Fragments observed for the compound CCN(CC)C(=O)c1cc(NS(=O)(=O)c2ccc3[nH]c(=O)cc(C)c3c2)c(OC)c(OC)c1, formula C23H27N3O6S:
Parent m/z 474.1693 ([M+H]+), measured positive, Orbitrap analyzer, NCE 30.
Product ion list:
100.0756: 30 (C5H10NO+) / 138.0554: 29 / 153.0784: 428 (C8H11NO2+) / 168.0659: 30 / 174.0547: 47 / 180.0661: 50 (C9H10NO3+) / 181.0734: 999 (C9H11NO3+) / 222.0221: 37 (C10H8NO3S+) / 237.1231: 39 (C12H17N2O3+) / 251.1388: 146 (C13H19N2O3+) / 252.1468: 449 (C13H20N2O3+) / 401.0806: 352 (C19H17N2O6S+)
